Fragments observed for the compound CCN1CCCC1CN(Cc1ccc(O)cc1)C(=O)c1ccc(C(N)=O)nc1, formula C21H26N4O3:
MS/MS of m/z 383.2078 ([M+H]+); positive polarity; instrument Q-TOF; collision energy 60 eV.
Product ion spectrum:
Large [30-100%]: [112.112 [C7H14N+] 107.049 [C7H7O+] 98.097 [C6H12N+]]
Medium [5-30%]: [149.035 [C7H5N2O2+] 121.040 [C6H5N2O+] 84.081 [C5H10N+] 77.039 [C6H5+]]
Small [0-5%]: [151.051 [C7H7N2O2+] 134.024 [C7H4NO2+] 110.097 [C7H12N+] 106.029 [C6H4NO+] 79.054 [C6H7+] 78.034 [C5H4N+]]
